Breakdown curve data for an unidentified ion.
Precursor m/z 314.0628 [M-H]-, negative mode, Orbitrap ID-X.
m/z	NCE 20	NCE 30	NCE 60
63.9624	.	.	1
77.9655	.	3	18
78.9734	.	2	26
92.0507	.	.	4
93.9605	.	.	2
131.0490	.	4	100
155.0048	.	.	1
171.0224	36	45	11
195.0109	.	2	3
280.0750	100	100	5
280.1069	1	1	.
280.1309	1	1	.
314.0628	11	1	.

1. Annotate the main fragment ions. 171.0224 C6H7N2O2S-, 78.9734 HNO2S-, 77.9655 NO2S-
2. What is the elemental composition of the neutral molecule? C12H17N3O3S2
3. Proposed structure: NS(=O)(=O)c1ccc(NC(=S)NCC2CCCO2)cc1
4. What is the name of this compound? 4-({[(tetrahydro-2-furanylmethyl)amino]carbothioyl}amino)benzenesulfonamide
